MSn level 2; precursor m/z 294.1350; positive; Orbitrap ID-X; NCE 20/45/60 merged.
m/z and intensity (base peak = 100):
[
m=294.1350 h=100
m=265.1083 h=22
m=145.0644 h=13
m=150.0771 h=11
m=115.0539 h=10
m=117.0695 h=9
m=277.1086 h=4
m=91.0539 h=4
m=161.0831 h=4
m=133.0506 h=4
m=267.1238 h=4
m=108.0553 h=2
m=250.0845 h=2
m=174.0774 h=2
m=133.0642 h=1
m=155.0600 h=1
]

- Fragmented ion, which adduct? [M+H-H2O]+
- Molecular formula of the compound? C16H17N5O2
- Signature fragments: 91.0539 = benzyl/tropylium
- Note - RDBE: 11
- Write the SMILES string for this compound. Cn1cnc2c(NCC(O)c3ccc4c(c3)CCO4)ncnc21
